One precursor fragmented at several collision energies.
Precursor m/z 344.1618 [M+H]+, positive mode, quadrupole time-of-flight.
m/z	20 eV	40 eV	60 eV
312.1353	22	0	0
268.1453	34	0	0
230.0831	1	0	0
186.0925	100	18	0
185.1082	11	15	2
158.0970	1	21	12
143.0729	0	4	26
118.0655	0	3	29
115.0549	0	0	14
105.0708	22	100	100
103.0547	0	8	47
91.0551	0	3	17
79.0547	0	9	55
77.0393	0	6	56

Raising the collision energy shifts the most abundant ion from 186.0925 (C12H12NO+) to 105.0708 (C8H9+).
formula	C18H21N3O4
smiles	COCc1cccc(CN2C(=O)CC(C(=O)O)C2c2cnn(C)c2)c1
name	1-{[3-(methoxymethyl)phenyl]methyl}-2-(1-methyl-1H-pyrazol-4-yl)-5-oxopyrrolidine-3-carboxylic acid
